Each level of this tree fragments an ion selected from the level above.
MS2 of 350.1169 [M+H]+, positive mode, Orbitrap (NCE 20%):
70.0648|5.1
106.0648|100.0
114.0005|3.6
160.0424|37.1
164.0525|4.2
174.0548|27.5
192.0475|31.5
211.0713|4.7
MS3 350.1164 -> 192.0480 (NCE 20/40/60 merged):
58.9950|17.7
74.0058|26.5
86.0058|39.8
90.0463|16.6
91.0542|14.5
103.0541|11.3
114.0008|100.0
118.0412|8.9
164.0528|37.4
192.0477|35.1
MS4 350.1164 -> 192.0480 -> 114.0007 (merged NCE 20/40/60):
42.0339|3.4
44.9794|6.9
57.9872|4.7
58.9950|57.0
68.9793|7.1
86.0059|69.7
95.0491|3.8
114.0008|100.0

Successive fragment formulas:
C16H20N3O4S+ -(C6H10N2O3)-> C10H10NOS+ -(C6H6)-> C4H4NOS+
Formula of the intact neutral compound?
C16H19N3O4S
Any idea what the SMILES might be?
CC1(C)SC2C(NC(=O)C(N)c3ccccc3)C(=O)N2C1C(=O)O
What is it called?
Ampicillin
